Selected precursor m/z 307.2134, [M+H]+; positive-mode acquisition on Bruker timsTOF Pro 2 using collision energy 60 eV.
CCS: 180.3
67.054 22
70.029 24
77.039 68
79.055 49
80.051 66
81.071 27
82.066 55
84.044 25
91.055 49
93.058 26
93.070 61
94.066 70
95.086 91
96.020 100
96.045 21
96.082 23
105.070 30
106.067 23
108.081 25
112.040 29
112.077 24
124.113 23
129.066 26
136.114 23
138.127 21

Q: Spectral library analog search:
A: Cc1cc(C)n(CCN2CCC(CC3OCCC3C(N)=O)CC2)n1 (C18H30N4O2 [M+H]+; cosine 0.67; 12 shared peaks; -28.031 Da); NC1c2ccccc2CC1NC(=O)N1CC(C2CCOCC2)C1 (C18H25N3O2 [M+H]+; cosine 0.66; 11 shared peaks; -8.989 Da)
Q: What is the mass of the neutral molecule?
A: 306.2056
Q: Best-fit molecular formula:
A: C16H26N4O2
Q: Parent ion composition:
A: C16H27N4O2+
Q: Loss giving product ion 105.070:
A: C8H18N4O2
Q: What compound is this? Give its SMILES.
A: O=C(c1cn(CC2CC2)nn1)N(CCO)CC1CCCCC1
